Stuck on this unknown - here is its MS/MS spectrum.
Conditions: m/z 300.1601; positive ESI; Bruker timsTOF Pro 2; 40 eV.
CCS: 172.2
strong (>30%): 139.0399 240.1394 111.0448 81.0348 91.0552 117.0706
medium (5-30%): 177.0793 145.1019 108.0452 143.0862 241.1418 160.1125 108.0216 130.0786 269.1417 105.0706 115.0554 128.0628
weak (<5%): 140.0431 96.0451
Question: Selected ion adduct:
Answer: [M+H]+
Question: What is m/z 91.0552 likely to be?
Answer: C7H7+
Question: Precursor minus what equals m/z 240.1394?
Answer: C2H4O2
Question: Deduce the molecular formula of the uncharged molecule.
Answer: C18H21NO3
Question: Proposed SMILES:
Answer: c1ccccc1CC1CCN(C(=O)c2ccc(COC)o2)C1
